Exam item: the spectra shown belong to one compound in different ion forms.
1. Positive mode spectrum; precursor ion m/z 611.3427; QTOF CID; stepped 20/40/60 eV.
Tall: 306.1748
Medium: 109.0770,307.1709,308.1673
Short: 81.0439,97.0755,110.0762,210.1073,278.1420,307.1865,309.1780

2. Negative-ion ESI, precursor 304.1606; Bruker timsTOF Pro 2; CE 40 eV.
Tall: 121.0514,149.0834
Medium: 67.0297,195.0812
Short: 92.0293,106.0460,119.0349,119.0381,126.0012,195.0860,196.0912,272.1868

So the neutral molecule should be 305.1677 from 611.3427 as [2M+H]+, 305.1679 from 304.1606 as [M-H]-.
{"formula": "C15H23N5S", "fragments": "from the [2M+H]+ precursor, 306.1748 C15H24N5S+; 109.0770 C6H9N2+", "smiles": "CCn1nccc1CNc1nnc(CC2CCCCC2)s1"}
